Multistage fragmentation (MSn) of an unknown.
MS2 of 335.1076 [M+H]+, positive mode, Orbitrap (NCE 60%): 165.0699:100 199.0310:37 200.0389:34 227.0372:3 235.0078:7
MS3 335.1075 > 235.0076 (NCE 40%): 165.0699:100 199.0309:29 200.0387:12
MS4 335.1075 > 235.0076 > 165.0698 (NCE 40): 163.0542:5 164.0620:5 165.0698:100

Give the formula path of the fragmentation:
C18H21Cl2N2+ -(C5H12N2)-> C13H9Cl2+ -(Cl2)-> C13H9+
- MolecularFormula: C18H20Cl2N2
- Compound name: 1-[(2-Chlorophenyl)(3-chlorophenyl)methyl]-4-methylpiperazine
- Annotation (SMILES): CN1CCN(C(c2cccc(Cl)c2)c2ccccc2Cl)CC1
